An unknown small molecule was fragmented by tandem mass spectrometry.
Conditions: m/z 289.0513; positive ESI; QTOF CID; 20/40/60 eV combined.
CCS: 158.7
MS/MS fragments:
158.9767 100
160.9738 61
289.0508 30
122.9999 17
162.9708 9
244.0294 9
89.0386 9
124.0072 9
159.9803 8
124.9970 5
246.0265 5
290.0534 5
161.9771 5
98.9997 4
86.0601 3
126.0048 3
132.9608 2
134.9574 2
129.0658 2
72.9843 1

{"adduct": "[M+H]+", "formula": "C12H14Cl2N2O2", "smiles": "NC(=O)C1CN(Cc2c(Cl)cccc2Cl)CCO1"}
